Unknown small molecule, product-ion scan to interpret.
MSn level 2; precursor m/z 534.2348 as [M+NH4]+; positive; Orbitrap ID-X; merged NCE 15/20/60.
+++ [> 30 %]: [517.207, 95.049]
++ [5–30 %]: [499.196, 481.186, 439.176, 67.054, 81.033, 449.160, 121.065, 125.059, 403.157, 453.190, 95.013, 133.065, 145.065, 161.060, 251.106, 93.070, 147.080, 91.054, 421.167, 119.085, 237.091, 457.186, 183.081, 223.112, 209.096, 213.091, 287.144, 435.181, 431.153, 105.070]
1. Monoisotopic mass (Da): 516.1995
2. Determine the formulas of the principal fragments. 517.207 C27H33O10+, 499.196 C27H31O9+, 481.186 C27H29O8+, 439.176 C25H27O7+, 95.049 C6H7O+
3. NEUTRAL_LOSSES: H3N (ammonia from the adduct) to 517.207
4. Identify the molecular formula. C27H32O10
5. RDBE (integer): 12
6. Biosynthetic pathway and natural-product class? Terpenoids; Triterpenoids
7. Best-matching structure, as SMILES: COC(=O)C(O)C1C2(C)CC3(O)C(C(=O)C2O)C24OC25CC(=O)OC(c2ccoc2)C5(C)CCC4C13C
